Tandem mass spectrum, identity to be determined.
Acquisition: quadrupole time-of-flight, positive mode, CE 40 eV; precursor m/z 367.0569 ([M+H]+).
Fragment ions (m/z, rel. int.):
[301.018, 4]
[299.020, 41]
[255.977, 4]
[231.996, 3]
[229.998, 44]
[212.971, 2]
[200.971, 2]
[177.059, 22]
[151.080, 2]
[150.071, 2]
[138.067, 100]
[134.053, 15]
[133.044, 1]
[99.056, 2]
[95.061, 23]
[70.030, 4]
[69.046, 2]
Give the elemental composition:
C15H16BrFN4O
Putative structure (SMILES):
O=C(NCCn1cccn1)N1CCc2c(Br)ccc(F)c2C1
